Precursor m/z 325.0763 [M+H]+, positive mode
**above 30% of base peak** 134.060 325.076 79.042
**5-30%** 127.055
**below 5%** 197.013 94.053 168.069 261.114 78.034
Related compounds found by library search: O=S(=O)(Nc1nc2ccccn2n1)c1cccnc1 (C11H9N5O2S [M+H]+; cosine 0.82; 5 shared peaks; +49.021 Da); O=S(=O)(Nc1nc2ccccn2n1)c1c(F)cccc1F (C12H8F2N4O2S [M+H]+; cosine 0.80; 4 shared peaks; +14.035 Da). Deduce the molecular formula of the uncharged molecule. C16H12N4O2S. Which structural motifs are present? sulfonamide; benzene ring; pyridine. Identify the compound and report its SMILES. O=S(=O)(Nc1nnc2ccccn12)c1cccc2ccccc12. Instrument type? Bruker timsTOF Pro 2. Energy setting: 20/40/60 eV combined. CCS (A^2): 170.2.
